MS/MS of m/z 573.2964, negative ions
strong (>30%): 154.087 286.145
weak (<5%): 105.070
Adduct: [2M-H]-
Formula: C17H21NO3
Precursor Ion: C34H41N2O6-
Fragments: 286.145 C17H20NO3-; 154.087 C8H12NO2-
Smiles: Cc1ccccc1CC(=O)N1CCC2(CC1)CC2C(=O)O
Instrument: Bruker timsTOF Pro 2
Collision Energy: 40 eV
Ccs: 236.1
